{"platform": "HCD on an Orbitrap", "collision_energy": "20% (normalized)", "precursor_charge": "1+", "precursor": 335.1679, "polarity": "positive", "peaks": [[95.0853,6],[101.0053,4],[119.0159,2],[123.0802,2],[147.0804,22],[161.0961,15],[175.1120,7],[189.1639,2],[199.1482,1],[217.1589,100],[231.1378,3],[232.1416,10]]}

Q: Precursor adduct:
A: [M+H]+
Q: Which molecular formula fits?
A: C19H26O3S
Q: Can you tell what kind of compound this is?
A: Sesquiterpenoids
Q: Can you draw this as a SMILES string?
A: CSC=CC(=O)OC1CCC2=CC(=O)C(=C(C)C)CC2(C)C1C
Q: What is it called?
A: Ues7BS5jmk
Q: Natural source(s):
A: Petasites hybridus
